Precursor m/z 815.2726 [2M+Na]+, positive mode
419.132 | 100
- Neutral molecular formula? C18H19F3N4O3
- Instrument: Bruker timsTOF Pro 2
- Collision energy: 60 eV
- CCS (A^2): 270.1
